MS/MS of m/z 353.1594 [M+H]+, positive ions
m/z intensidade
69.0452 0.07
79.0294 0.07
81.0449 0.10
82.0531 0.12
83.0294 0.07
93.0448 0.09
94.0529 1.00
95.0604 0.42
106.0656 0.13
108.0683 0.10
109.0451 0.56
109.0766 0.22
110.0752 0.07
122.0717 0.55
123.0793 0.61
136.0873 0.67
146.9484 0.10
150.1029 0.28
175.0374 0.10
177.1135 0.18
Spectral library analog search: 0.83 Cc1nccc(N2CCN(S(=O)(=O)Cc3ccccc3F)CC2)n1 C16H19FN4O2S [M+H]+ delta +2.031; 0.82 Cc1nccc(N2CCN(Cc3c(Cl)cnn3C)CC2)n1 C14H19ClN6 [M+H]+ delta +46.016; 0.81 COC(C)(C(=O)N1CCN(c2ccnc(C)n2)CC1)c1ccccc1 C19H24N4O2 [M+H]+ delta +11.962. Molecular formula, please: C17H19F3N4O. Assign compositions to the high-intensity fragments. 150.1029 C8H12N3+, 136.0873 C7H10N3+, 122.0717 C6H8N3+, 95.0604 C5H7N2+, 94.0529 C5H6N2+. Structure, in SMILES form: Cc1nccc(N2CCN(Cc3ccccc3OC(F)(F)F)CC2)n1. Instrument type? Bruker timsTOF Pro 2. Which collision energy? 60 eV. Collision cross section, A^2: 182.3.
